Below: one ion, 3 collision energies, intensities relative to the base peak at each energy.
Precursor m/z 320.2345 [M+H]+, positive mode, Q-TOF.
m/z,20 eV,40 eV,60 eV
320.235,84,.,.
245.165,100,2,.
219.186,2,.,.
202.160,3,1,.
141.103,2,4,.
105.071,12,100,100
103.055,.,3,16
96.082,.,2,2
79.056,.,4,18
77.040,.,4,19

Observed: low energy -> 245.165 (C15H21N2O+) base peak; high energy -> 105.071 (C8H9+) base peak.
- Assign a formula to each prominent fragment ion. 245.165 C15H21N2O+; 105.071 C8H9+; 103.055 C8H7+; 79.056 C6H7+; 77.040 C6H5+
- What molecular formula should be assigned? C18H29N3O2
- Structural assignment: Cc1ccc(CN2CCC(CNC(=O)NCC(C)O)CC2)cc1
